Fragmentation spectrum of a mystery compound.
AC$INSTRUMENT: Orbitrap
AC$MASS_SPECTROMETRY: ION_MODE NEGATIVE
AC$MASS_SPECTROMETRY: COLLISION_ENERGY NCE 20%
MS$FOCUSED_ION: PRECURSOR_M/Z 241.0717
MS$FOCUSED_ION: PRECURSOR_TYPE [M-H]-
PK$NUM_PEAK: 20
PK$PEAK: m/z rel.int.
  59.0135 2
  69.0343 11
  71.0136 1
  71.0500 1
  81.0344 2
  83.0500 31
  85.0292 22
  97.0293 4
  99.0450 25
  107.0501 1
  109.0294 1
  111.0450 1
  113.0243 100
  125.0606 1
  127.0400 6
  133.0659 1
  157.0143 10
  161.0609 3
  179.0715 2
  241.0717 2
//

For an [M-H]- ion, the uncharged species has mass 241.0717 + 1.0073 = 242.0790 Da.
Entry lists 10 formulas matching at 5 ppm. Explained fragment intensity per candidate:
C11H14O6 -0.3 ppm, 100%
C9H16F2O3S +0.6 ppm, 97%
C6H15ClN4O4 +3.3 ppm, 41%
C8H15FO7 -5.0 ppm, 41%
Tied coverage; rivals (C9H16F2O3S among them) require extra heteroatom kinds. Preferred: C11H14O6, -0.3 ppm, RDBE 5.
Interpreting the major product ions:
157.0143 C6H5O5-, loss of C5H8O
127.0400 C6H7O3-, loss of C5H6O3
113.0243 C5H5O3-, loss of C6H8O3
99.0450 C5H7O2-, loss of C6H6O4
85.0292 C4H5O2-, loss of C7H8O4
83.0500 C5H7O-, loss of C6H6O5
69.0343 C4H5O-, loss of C7H8O5
Substructures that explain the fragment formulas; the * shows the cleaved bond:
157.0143 *OC1=C(C(*)O)C(=O)OC1(C)O
127.0400 *OC(C=CC)C(O)C(*)O
113.0243 *C1=C(*)C(C)(O)OC1=O
99.0450 *OC(C=CC)C(*)O
Thus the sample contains Massarilactone D (C11H14O6), drawn as CC=CC1OC2=C(C(=O)OC2(C)O)C(O)C1O.
Anyone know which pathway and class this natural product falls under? Polyketides; Cyclic polyketides; Fungal cyclic polyketides (Miscellaneous)
What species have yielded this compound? Carpobrotus edulis
